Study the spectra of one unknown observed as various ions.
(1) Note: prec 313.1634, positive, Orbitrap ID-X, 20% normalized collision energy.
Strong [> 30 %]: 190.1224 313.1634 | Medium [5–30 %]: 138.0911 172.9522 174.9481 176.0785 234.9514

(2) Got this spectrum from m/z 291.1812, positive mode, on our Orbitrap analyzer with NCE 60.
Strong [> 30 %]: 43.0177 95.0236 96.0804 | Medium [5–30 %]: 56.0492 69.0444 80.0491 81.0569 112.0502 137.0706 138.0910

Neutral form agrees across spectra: 290.1742 from 313.1634 as [M+Na]+; 290.1739 from 291.1812 as [M+H]+.
formula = C15H22N4O2
fragments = from the [M+Na]+ precursor, 138.0911 C8H12NO+
smiles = Cc1noc(C)c1C(C)(C)NC(=O)c1cnn(C(C)C)c1
